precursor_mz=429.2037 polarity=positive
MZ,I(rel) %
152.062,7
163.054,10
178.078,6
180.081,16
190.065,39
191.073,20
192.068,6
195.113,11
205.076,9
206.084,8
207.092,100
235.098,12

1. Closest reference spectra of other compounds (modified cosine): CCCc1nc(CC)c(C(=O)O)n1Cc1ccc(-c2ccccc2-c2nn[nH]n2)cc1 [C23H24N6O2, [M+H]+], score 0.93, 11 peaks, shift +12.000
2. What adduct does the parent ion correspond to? [M+H-H2O]+
3. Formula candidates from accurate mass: C19H37F2O5PS (+0.6 ppm), C24H26N6O3 (+0.8 ppm), C23H30F4O4 (-2.3 ppm); 84 CHNOPSFCl formulas within 5 ppm
4. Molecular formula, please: C24H26N6O3
5. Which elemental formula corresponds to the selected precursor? C24H25N6O2+
6. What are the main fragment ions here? 235.098 C14H11N4+; 207.092 C14H11N2+; 205.076 C14H9N2+; 195.113 C10H15N2O2+; 163.054 C13H7+
7. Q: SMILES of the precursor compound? c1(-c2ccccc2-c2nn[nH]n2)ccc(Cn2c(CCC)nc(C(C)(C)O)c2C(=O)O)cc1
8. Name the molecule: Olmesartan
9. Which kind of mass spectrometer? Orbitrap ID-X, MSn scans merged into one pseudo-MS2
10. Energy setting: NCE 20/30/40/60 merged
